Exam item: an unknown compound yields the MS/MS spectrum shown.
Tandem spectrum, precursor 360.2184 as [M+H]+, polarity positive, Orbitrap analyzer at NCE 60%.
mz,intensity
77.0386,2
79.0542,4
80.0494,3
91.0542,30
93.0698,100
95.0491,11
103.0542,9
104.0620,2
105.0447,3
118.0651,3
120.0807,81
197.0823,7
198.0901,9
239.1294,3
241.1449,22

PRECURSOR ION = C22H26N5+
DIAGNOSTIC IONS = 91.0542 = benzyl/tropylium; 77.0386 = phenyl
FORMULA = C22H25N5
RDBE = 13
CLASS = Imidazoquinolines
GROUPS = primary amine, aniline nitrogen, benzene ring, pyridine, imidazole
SMILES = CCCCc1nc2c(N)nc3ccccc3c2n1Cc1ccc(CN)cc1
NAME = TLR7/8 agonist 1
